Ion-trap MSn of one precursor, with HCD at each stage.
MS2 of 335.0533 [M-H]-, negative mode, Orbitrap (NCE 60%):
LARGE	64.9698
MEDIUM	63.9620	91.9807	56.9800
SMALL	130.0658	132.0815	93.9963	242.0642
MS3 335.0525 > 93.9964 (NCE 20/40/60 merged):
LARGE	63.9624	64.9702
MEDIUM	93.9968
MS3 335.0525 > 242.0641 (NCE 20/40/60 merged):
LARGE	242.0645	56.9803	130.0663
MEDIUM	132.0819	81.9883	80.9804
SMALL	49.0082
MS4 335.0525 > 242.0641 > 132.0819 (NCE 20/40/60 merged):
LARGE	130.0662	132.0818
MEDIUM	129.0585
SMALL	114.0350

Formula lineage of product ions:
C15H15N2O3S2- -(C14H11NOS)-> CH4NO2S-
C15H15N2O3S2- -(CH3NO2S)-> C14H12NOS- -(C5H2OS)-> C9H10N-
- What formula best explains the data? C15H16N2O3S2
- Top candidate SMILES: C1CN(C(=O)c2cc(S(=O)(=O)NC)cs2)c2c(C)cccc21
